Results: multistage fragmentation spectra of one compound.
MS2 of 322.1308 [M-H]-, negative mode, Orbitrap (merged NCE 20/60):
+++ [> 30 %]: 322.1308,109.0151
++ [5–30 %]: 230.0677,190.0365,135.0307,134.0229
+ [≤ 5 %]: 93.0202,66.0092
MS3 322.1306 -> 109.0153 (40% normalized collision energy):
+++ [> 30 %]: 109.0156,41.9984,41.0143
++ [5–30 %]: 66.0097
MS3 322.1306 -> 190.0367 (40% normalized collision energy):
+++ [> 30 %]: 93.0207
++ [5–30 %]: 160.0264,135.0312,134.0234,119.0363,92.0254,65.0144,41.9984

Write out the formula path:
C17H16N5O2- -(C10H12)-> C7H4N5O2-
1. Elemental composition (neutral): C17H17N5O2
2. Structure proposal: O=C(c1cc(=O)n2[nH]cnc2n1)N1CCC(Cc2ccccc2)C1
